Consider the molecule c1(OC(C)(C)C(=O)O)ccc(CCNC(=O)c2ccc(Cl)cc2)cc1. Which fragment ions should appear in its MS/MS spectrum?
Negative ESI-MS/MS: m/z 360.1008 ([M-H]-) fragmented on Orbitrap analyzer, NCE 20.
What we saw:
Peak  mz  Height  ion
1  85.029  225  C4H5O2-
2  274.063  1000  C15H13ClNO2-
3  296.108  50
4  360.101  36  C19H19ClNO4-
